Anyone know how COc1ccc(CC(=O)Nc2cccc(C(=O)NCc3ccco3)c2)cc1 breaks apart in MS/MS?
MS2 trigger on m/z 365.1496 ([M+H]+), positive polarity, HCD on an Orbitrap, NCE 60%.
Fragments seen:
(81.0333 : 100)
(121.0647 : 25)
(268.0970 : 18)
(181.0885 : 15)
(53.0385 : 13)
(212.1070 : 13)
(197.0835 : 12)
(180.0808 : 7)
(214.0864 : 3)
(195.0804 : 3)
(110.0599 : 2)
(120.0442 : 2)
(210.0916 : 2)
(169.0887 : 2)
